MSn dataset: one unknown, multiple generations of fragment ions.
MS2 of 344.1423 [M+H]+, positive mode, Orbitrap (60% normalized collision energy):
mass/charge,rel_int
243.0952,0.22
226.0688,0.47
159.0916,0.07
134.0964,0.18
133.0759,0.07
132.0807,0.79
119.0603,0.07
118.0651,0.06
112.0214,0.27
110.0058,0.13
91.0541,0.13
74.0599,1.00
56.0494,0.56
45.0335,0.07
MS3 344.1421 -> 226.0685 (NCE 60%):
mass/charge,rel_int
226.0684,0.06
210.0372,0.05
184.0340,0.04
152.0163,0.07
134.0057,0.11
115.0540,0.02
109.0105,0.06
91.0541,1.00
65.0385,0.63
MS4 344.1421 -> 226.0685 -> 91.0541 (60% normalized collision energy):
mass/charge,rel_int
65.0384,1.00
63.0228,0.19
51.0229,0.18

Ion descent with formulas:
C18H22N3O2S+ -(C4H10N2O2)-> C14H12NS+ -(C7H5NS)-> C7H7+
formula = C18H21N3O2S
smiles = Cc1ccc(C2=NN(C(=O)CNCCO)C(c3cccs3)C2)cc1
